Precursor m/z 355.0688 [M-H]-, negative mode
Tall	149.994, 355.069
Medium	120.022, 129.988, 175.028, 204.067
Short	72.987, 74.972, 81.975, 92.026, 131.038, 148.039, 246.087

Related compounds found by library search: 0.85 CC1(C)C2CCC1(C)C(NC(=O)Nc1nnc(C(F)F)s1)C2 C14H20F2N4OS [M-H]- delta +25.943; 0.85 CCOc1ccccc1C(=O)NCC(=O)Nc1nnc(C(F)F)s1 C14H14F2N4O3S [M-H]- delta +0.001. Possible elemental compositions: C14H14F2N4O3S (+1.7 ppm), C14H17FN4O2S2 (-4.5 ppm), C12H11F3N8S (-5.3 ppm), C14H14F6N2S (-5.9 ppm), C16H15ClF2N2O3 (+6.0 ppm); 137 CHNOPSFCl formulas within 10 ppm. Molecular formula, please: C14H14F2N4O3S. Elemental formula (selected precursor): C14H13F2N4O3S-. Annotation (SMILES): CCOc1ccc(C(=O)NCC(=O)Nc2nnc(C(F)F)s2)cc1. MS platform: Bruker timsTOF Pro 2. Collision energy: 20/40/60 eV combined. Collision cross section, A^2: 187.1.
